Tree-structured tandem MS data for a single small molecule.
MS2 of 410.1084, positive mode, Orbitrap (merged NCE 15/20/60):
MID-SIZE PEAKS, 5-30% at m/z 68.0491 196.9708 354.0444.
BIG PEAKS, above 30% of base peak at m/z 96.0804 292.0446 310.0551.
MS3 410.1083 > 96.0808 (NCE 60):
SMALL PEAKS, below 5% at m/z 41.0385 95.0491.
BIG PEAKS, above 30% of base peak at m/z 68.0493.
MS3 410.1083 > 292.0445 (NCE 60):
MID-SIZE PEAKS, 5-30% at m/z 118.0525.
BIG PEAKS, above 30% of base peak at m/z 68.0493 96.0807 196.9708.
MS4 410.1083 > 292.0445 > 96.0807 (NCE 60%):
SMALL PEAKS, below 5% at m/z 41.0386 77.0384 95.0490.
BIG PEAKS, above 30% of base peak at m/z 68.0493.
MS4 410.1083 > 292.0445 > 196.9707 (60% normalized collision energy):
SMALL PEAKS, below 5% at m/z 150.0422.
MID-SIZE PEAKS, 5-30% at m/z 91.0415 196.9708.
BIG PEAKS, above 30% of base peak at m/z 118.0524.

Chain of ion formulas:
C18H25BrN3O3+ -(C12H15BrN2O3)-> C6H10N+
C18H25BrN3O3+ -(C5H10O3)-> C13H15BrN3+ -(C7H5BrN2)-> C6H10N+
C18H25BrN3O3+ -(C5H10O3)-> C13H15BrN3+ -(C6H9N)-> C7H6BrN2+
How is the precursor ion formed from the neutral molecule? [M+H]+
Molecular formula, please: C18H24BrN3O3
In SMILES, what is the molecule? CC(C)(C)OC(=O)N1C2CCC(C2)C1C(=O)Nc1ccc(Br)cc1N
